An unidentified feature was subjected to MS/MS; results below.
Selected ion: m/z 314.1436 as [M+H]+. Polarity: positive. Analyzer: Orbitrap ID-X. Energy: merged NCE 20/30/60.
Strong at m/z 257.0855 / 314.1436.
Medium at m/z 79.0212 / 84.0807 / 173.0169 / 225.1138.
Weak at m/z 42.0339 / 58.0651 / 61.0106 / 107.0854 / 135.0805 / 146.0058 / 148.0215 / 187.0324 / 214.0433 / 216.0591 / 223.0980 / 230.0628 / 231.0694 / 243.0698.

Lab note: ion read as [M+H]+, so M = 314.1436 - 1.0073 = 313.1363 Da.
15 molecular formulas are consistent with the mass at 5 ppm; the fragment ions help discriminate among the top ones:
C10H18F3N5O3 +0.5 ppm, 81%
C16H19N5S +0.7 ppm, 92%
C15H21ClFN3O +1.9 ppm, 84%
C14H21FN3O2P +2.5 ppm, 81%
C8H23N7O2S2 +2.7 ppm, 91%
Fragment-based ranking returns C16H19N5S; error = +0.7 ppm, RDBE = 10.
Assign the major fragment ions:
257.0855 C13H13N4S+, loss of C3H7N
230.0628 C11H10N4S+, loss of C5H10N
225.1138 C13H13N4+, loss of C3H7NS
173.0169 C9H5N2S+, loss of C7H15N3
84.0807 C5H10N+, loss of C11H10N4S
Pieces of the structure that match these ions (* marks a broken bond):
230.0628 *N(*)c1nc(C)c2c(n1)Sc1ccccc1N2
84.0807 *CCN(C)CC*
So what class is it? Organoheterocyclic compounds > Diazinanes > Piperazines
Result: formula C16H19N5S, SMILES Cc1nc(N2CCN(C)CC2)nc2c1Nc1ccccc1S2
